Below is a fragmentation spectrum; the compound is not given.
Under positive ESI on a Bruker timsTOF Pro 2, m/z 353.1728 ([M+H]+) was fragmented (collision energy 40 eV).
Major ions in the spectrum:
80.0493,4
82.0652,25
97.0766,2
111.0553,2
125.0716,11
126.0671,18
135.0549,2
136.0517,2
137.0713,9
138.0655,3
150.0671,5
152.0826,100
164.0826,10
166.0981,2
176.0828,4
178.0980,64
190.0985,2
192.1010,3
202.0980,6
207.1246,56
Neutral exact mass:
352.1648
What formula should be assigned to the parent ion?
C18H21N6O2+
Note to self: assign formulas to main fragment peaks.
207.1246 C10H15N4O+; 202.0980 C11H12N3O+; 178.0980 C9H12N3O+; 164.0826 C8H10N3O+; 152.0826 C7H10N3O+; 137.0713 C7H9N2O+; 126.0671 C5H8N3O+; 82.0652 C5H8N+
So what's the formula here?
C18H20N6O2
In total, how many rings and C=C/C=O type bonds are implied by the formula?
12
Functional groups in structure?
tertiary amine, aniline nitrogen, benzene ring, piperazine, pyrimidine
SMILES:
c1ccc2c(=O)[nH]c(CN3CCN(c4nccn(C)c4=O)CC3)nc2c1
